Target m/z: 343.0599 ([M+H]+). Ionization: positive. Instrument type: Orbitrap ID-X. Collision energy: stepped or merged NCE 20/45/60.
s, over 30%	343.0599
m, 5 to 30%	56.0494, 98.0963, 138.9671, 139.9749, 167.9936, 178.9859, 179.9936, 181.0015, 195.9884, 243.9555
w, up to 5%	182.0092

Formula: C14H18N2O2S3
Groups: sulfonamide; piperidine; thiophene; thiazole
Smiles: Cc1nc(-c2ccc(S(=O)(=O)N3CCC(C)CC3)s2)cs1
